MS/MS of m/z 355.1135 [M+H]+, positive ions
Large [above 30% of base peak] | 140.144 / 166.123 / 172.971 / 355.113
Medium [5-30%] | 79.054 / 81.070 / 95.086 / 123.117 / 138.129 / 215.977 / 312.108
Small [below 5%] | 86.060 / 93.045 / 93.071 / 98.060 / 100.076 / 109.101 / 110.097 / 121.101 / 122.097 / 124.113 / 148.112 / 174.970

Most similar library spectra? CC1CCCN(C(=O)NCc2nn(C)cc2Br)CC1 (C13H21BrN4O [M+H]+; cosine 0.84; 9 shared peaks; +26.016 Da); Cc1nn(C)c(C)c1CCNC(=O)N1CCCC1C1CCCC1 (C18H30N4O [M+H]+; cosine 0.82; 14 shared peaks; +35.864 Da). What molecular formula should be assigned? C15H23BrN4O. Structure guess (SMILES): Cn1cc(Br)c(CNC(=O)N2CCC(C3CCCC3)C2)n1. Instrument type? Bruker timsTOF Pro 2. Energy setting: 20/40/60 eV combined. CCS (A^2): 181.2.
